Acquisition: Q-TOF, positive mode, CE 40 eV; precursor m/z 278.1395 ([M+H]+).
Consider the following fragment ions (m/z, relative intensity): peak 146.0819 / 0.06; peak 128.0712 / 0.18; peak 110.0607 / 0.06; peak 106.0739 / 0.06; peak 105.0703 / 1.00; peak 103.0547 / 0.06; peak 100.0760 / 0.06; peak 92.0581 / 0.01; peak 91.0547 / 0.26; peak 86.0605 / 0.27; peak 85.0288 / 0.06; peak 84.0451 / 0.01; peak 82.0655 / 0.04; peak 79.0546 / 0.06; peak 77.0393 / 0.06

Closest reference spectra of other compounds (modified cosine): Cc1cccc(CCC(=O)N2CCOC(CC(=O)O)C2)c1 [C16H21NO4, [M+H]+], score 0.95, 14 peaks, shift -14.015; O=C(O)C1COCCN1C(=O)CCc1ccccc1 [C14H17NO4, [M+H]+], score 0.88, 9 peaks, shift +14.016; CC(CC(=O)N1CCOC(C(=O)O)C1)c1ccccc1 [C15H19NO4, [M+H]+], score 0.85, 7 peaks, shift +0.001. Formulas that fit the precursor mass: C8H16F5N5 (-1.3 ppm), C16H15N5 (-1.9 ppm), C15H19NO4 (+2.9 ppm), C16H20FNS (+7.8 ppm), C15H20ClN3 (-8.5 ppm); 16 CHNOPSFCl formulas within 10 ppm. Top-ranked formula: C15H19NO4. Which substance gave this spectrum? 2-[4-(3-phenylpropanoyl)morpholin-2-yl]acetic acid. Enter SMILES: O=C(O)CC1CN(C(=O)CCc2ccccc2)CCO1.
